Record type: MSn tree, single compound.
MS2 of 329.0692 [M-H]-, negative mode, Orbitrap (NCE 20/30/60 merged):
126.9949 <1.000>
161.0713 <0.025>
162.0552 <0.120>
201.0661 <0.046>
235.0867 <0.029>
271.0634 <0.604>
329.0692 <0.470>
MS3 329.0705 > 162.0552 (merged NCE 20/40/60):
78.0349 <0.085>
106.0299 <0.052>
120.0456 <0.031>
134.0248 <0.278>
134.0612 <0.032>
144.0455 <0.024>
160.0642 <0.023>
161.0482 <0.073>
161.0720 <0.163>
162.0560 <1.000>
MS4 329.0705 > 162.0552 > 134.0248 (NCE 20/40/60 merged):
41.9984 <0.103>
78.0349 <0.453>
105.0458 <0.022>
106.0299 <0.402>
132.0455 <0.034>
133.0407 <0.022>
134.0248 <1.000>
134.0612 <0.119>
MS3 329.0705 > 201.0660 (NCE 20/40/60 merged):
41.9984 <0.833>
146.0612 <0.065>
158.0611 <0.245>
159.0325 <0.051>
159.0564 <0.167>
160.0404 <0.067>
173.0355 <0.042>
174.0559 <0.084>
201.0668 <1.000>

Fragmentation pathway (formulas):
C17H14ClN2O3- -(C8H6ClNO)-> C9H8NO2- -(C2H4)-> C7H4NO2-
C17H14ClN2O3- -(C6H5ClO)-> C11H9N2O2-
{"formula": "C17H15ClN2O3", "smiles": "O=C(COc1ccc(Cl)cc1)Nc1ccc2c(c1)CCC(=O)N2", "name": "2-(4-chlorophenoxy)-N-(2-oxo-1,2,3,4-tetrahydroquinolin-6-yl)acetamide"}
